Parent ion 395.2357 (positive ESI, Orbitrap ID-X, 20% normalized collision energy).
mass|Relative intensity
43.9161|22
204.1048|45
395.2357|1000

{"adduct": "[M+H]+", "neutral_mass": "394.2290", "formula": "C21H34N2O3S", "precursor_ion": "C21H35N2O3S+", "fragments": "204.1048 C9H18NO2S+", "smiles": "O=C(NCC12CC3CC(CC(C3)C1)C2)N1CCC2(CC1)CCS(=O)(=O)CC2"}
